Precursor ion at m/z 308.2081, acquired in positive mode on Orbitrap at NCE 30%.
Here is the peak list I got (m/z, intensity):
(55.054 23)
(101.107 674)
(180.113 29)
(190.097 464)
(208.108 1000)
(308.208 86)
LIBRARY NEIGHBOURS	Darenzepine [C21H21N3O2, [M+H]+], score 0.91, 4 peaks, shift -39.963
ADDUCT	[M+H]+
NEUTRAL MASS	307.2008
FORMULA	C15H25N5O2
FRAGMENTS	208.108 C10H14N3O2+, 190.097 C10H12N3O+, 101.107 C5H13N2+
SMILES	COc1nccc(C(=O)NCC(C)(C)N2CCN(C)CC2)n1
